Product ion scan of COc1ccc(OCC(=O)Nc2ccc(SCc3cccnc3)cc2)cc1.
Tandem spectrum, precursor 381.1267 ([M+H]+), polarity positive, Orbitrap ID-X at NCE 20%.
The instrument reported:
below 5%: 94.065 [C6H8N+]	137.060 [C8H9O2+]	229.079 [C13H13N2S+]	258.082 [C14H14N2OS+]
5-30%: 93.057 [C6H7N+]	217.080 [C12H13N2S+]	257.074 [C14H13N2OS+]
above 30% of base peak: 381.127 [C21H21N2O3S+]
